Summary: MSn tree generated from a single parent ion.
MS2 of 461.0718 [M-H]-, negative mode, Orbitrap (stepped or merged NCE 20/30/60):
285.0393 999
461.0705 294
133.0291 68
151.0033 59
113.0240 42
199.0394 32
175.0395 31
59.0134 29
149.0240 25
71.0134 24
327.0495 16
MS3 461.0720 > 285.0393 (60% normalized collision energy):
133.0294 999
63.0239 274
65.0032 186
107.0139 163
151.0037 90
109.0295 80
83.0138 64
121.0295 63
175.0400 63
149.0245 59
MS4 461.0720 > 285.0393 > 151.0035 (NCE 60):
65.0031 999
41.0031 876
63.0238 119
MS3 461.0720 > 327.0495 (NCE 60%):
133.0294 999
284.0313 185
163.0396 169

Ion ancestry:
C21H17O12- -(C6H8O6)-> C15H9O6-
C21H17O12- -(C4H6O5)-> C17H11O7-
Formula: C21H18O12
Smiles: O=C(O)C1OC(Oc2cc(O)c3c(=O)cc(-c4ccc(O)c(O)c4)oc3c2)C(O)C(O)C1O
Name: Luteolin-7-glucuronide
Reported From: Cynara cardunculus, Sonchus arvensis, Tanacetum parthenium, Origanum vulgare and 72 more
